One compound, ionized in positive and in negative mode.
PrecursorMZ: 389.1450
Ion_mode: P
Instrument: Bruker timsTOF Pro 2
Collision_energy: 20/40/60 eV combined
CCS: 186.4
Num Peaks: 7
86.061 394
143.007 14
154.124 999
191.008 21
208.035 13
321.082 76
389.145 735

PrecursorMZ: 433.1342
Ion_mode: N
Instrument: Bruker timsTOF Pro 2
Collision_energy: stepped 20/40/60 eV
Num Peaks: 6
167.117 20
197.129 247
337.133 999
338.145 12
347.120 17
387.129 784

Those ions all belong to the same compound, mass 388.1377 from 389.1450 as [M+H]+; 388.1360 from 433.1342 as [M+HCOO]-.
1. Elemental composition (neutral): C18H23ClF2N2O3
2. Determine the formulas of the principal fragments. from the [M+H]+ precursor, 321.082 C13H16ClF2N2O3+, 154.124 C9H16NO+, 86.061 C4H8NO+
3. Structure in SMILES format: C1CCCC1N1CCOCC1C(=O)NCc1cc(Cl)ccc1OC(F)F
4. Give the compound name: N-{[5-chloro-2-(difluoromethoxy)phenyl]methyl}-4-cyclopentylmorpholine-3-carboxamide
